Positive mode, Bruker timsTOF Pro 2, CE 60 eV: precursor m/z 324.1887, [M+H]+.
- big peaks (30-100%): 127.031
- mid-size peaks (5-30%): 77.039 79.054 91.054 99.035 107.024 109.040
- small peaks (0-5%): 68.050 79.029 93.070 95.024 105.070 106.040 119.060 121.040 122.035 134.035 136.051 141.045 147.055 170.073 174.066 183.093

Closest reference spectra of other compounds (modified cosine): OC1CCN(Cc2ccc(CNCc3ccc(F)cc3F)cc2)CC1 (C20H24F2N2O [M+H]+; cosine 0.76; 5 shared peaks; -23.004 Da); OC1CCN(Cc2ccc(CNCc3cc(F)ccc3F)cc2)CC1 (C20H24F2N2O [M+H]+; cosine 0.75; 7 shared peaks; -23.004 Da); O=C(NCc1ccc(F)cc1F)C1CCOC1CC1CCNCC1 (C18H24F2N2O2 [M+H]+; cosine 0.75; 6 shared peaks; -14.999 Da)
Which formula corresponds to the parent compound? C17H23F2N3O
State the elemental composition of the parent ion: C17H24F2N3O+
Give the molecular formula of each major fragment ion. 127.031 C5H4FN2O+; 91.054 C7H7+; 77.039 C6H5+
Which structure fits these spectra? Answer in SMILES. CC(C)Cn1cc(C(F)F)c(C(=O)N2CC3CC=CCC3C2)n1
Which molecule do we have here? 2-[4-(difluoromethyl)-1-(2-methylpropyl)-1H-pyrazole-3-carbonyl]-2,3,3a,4,7,7a-hexahydro-1H-isoindole
